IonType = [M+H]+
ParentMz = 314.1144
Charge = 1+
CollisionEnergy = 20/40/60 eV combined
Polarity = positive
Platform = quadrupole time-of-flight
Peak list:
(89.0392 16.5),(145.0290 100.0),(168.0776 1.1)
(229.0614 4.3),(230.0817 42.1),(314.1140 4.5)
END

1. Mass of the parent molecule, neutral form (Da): 313.1063
2. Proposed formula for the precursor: C16H16N3O4+
3. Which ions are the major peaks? 230.0817 C13H12NO3+, 145.0290 C9H5O2+, 89.0392 C7H5+
4. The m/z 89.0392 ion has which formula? C7H5+
5. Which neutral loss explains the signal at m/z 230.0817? C3H4N2O
6. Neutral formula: C16H15N3O4
7. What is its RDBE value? 11
8. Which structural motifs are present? amide; benzene ring; morpholine; furan
9. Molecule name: 4-(1-benzofuran-2-carbonyl)-3-(5-methyl-1,3,4-oxadiazol-2-yl)morpholine
10. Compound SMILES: C(=O)(c1cc2ccccc2o1)N1CCOCC1c1nnc(C)o1
